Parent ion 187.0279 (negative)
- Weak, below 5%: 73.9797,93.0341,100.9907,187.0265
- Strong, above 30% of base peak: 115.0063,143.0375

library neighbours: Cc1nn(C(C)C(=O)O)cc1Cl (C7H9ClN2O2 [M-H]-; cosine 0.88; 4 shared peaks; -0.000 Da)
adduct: [M-H]-
formula: C7H9ClN2O2
fragments: 143.0375 C6H8ClN2-, 115.0063 C4H4ClN2-
neutral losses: CO2 (carbon dioxide) to 143.0375
rdbe: 4
smiles: O=C(O)Cc1c(Cl)cnn1CC
instrument: Orbitrap ID-X
collision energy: NCE 15/20/60 merged
